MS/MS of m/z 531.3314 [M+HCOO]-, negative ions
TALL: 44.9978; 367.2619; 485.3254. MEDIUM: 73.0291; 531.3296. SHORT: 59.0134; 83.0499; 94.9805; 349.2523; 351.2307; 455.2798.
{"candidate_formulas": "C25H47ClN4O3 (-1.0 ppm), C30H46O5 (-2.7 ppm), C20H43N10O2P (+4.9 ppm); 39 CHNOPSFCl formulas within 5 ppm", "formula": "C30H46O5", "fragments": "485.3254 C30H45O5-; 367.2619 C25H35O2-; 351.2307 C24H31O2-; 73.0291 C3H5O2-; 59.0134 C2H3O2-", "neutral_losses": "CH2O2 (formic acid from the adduct) to 485.3254", "rdbe": "8", "class": "Prenol lipids / Triterpenoids", "groups": "ketone, alcohol, steroid-type tetracycle", "smiles": "C1CC2(C)C(CCC3(C)C2C=CC2=C(C(C)CC(O)C(O)C(C)(C)O)C(=O)CC23C)C(C)(C)C1=O", "name": "11-Anhydro-16-oxoalisol A", "instrument": "Orbitrap ID-X", "collision_energy": "stepped or merged NCE 20/30/60"}
